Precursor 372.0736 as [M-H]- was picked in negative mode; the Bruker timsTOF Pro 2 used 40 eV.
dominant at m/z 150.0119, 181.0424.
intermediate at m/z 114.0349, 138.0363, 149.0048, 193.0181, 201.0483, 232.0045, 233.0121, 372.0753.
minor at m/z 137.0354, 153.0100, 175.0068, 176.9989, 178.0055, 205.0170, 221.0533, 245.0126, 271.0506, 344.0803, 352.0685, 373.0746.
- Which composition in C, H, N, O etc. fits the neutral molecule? C16H15ClF3N3O2
- Assign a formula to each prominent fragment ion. 352.0685 C16H13ClF2N3O2-; 233.0121 C11H6ClN2O2-; 232.0045 C11H5ClN2O2-; 201.0483 C8H7F2N2O2-; 138.0363 C7H5FNO-; 114.0349 C8H4N-
- Which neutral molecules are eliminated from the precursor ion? FH (hydrogen fluoride) to 352.0685
- From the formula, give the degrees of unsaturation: 9
- What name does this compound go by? 5-chloro-N-[2-oxo-1-(2,2,2-trifluoroethyl)piperidin-3-yl]-1H-indole-2-carboxamide
- Structural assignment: O=C(NC1CCCN(CC(F)(F)F)C1=O)c1cc2cc(Cl)ccc2[nH]1
